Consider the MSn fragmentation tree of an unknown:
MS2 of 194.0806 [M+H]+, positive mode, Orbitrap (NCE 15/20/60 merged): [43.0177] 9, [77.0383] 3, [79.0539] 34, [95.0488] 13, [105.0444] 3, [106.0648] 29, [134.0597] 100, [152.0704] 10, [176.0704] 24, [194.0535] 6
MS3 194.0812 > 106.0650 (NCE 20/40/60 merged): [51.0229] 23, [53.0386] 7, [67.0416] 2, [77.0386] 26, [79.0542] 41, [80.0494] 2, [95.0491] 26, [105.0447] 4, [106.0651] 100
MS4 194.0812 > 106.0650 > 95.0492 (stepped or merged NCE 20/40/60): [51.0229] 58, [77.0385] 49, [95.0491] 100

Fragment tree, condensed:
C10H12NO3+ -(C3H4O3)-> C7H8N+
{"formula": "C10H11NO3", "name": "2-Acetamido-3-methylbenzoic acid", "smiles": "CC(=O)Nc1c(C)cccc1C(=O)O"}
